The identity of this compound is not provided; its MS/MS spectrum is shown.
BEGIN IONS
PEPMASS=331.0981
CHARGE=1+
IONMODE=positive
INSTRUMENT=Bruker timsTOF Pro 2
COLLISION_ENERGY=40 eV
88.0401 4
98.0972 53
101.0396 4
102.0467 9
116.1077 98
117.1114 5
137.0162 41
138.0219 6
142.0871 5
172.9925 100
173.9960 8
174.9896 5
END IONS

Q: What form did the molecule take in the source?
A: [M+H]+
Q: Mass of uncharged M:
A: 330.0902
Q: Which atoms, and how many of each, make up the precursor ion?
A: C15H21Cl2N2O2+
Q: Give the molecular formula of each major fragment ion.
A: 172.9925 C8H7Cl2+, 142.0871 C7H12NO2+, 137.0162 C8H6Cl+, 116.1077 C6H14NO+, 102.0467 C8H6+, 101.0396 C8H5+, 98.0972 C6H12N+
Q: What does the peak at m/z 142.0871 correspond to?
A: C7H12NO2+
Q: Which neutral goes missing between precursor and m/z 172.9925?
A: C7H14N2O2
Q: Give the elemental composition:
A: C15H20Cl2N2O2
Q: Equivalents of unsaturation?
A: 6
Q: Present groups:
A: alcohol; urea; benzene ring; piperidine; aryl chloride
Q: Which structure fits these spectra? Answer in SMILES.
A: CC(NC(=O)N1CCCC(CO)C1)c1ccc(Cl)cc1Cl
